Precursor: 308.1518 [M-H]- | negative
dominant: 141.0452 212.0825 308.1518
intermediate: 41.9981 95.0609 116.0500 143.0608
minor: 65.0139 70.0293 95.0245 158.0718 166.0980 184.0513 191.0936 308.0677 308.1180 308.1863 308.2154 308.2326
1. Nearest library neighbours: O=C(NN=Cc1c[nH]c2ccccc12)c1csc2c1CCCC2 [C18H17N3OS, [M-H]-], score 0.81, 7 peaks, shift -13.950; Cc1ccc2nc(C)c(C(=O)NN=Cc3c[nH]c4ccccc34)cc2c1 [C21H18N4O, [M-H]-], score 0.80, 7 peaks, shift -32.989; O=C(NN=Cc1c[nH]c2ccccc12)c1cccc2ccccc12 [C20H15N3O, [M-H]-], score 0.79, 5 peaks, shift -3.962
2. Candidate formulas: C17H19N5O (+0.4 ppm), C9H21ClFN9 (-0.6 ppm), C14H20FN5O2 (-3.3 ppm); 11 CHNOPSFCl formulas within 5 ppm
3. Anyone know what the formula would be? C17H19N5O
4. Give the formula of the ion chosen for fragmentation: C17H18N5O-
5. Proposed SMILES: Cc1cc(C)n(CCC(=O)NN=Cc2c[nH]c3ccccc23)n1
6. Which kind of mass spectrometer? Orbitrap ID-X
7. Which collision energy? merged NCE 20/45/60
